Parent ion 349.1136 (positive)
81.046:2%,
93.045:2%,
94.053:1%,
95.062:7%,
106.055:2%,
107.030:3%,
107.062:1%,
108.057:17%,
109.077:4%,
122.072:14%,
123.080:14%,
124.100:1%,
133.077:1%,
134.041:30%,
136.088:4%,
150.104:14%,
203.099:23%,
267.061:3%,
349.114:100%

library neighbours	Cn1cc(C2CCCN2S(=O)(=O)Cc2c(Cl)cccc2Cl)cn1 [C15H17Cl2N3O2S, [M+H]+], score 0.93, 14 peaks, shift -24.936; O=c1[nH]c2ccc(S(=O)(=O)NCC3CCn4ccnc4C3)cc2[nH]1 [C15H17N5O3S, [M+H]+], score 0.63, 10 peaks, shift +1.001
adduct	[M+H]+
candidate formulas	C18H21ClN2OS (0.0 ppm), C11H12F4N8O (-2.0 ppm), C16H17FN4O2S (+2.0 ppm), C17H26Cl2OS (-5.2 ppm); 101 CHNOPSFCl formulas within 10 ppm
formula	C16H17FN4O2S
fragments	134.041 C8H5FN+; 107.030 C7H4F+
smiles	Cn1cc(C2CCCN2S(=O)(=O)Cc2cc(C#N)ccc2F)cn1
instrument	Bruker timsTOF Pro 2
collision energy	20/40/60 eV combined
ccs	170.1
